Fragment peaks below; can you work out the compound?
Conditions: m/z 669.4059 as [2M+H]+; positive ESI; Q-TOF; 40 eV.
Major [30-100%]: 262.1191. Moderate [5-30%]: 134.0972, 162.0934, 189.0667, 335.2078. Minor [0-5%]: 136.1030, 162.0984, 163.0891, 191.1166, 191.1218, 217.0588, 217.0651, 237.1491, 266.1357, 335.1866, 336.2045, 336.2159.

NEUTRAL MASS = 334.2005
PRECURSOR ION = C34H53N8O6+
FRAGMENTS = 335.2078 C17H27N4O3+; 262.1191 C13H16N3O3+; 191.1166 C11H15N2O+; 189.0667 C10H9N2O2+; 134.0972 C9H12N+
FORMULA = C17H26N4O3
RDBE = 7
GROUPS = amide, imide, secondary amine, urea, benzene ring
SMILES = C(NC(=O)NC(=O)CNC(C(=O)N(C)C)c1ccccc1)C(C)C
